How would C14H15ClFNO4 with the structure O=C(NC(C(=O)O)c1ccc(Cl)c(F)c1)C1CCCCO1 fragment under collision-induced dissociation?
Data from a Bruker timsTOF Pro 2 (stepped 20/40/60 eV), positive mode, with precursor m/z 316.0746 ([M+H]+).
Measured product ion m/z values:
# m/z int
67.0552 69
85.0656 999
95.0300 43
130.0868 56
131.0065 46
158.0172 281
159.0018 41
186.9965 97
204.0228 104
270.0698 151
316.0749 64
CCS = 171.9
